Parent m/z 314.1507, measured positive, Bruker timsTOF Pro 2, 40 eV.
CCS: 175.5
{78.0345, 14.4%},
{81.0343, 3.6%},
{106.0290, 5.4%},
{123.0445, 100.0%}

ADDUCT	[M+H]+
NEUTRAL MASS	313.1426
CANDIDATE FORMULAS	C17H19N3O3 (+2.5 ppm), C12H19F4N3O2 (+6.7 ppm), C12H17F2N7O (-9.1 ppm), C11H24ClN3O5 (+9.5 ppm), C14H20F5NO (-9.8 ppm); 34 CHNOPSFCl formulas within 10 ppm
FORMULA	C17H19N3O3
PRECURSOR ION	C17H20N3O3+
SMILES	Cc1cc(C(=O)NC2CCN(C(=O)c3ccccn3)C2)c(C)o1
